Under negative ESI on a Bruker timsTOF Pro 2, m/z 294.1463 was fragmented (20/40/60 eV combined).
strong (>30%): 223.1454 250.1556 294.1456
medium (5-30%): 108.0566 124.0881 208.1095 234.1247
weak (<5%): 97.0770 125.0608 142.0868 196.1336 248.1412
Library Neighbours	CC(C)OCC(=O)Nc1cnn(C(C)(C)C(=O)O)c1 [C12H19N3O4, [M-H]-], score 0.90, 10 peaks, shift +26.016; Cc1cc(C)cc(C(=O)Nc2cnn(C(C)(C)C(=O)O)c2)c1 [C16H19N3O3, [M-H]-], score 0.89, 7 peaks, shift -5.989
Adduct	[M-H]-
Candidate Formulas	C14H21N3O4 (+1.3 ppm), C12H26NO5P (-4.3 ppm), C12H26FN3S2 (-5.6 ppm); 19 CHNOPSFCl formulas within 10 ppm
Formula	C14H21N3O4
Neutral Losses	CO2 (carbon dioxide) to 250.1556
Name	2-methyl-2-[4-(2-methyloxane-4-amido)-1H-pyrazol-1-yl]propanoic acid
Smiles	CC1CC(C(=O)Nc2cnn(C(C)(C)C(=O)O)c2)CCO1
